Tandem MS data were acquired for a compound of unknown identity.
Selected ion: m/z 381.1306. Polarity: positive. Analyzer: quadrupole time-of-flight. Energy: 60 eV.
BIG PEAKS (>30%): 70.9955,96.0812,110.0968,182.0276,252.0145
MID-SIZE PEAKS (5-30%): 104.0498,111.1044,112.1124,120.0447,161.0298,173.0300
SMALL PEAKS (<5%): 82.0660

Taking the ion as [M+H]+, the neutral mass is 381.1306 - 1.0073 = 380.1233 Da.
Filtering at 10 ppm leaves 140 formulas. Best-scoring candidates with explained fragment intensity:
C16H18F2N6OS +0.6 ppm, 82%
C18H24N2O3S2 +1.3 ppm, 82%
C13H19F3N6O2S -2.4 ppm, 82%
Fragment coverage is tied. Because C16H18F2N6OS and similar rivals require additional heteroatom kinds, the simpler C18H24N2O3S2 is chosen (+1.3 ppm; RDBE 8).
Reading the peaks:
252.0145 C11H10NO2S2+, loss of C7H15NO
161.0298 C9H7NS+, loss of C9H18NO3S
112.1124 C7H14N+, loss of C11H11NO3S2
111.1044 C7H13N+, loss of C11H12NO3S2
110.0968 C7H12N+, loss of C11H13NO3S2
96.0812 C6H10N+, loss of C12H15NO3S2
82.0660 C5H8N+, loss of C13H17NO3S2
Explained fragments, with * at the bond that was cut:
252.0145 *Cc1csc(-c2ccc(S(C)(=O)=O)cc2)n1
161.0298 *c1ccc(-c2nc(*)cs2)cc1
112.1124 *N1CCCC1C(*)(C)C
111.1044 *N1CCCC1C(*)(C)C
So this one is 2-(1-{[2-(4-methanesulfonylphenyl)-1,3-thiazol-4-yl]methyl}pyrrolidin-2-yl)propan-2-ol, C18H24N2O3S2, with SMILES CC(C)(O)C1CCCN1Cc1csc(-c2ccc(S(C)(=O)=O)cc2)n1.
